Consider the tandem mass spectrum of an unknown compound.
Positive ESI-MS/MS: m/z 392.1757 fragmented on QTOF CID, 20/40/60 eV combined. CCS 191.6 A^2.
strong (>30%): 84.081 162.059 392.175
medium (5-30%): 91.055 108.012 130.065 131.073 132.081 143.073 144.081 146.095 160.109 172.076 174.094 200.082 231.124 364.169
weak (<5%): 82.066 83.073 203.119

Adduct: [M+H]+
Formula: C18H25N5O3S
Suggested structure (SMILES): Cc1ccc(-n2nnc(C(=O)N(C)C3CCN(S(C)(=O)=O)CC3)c2C)cc1
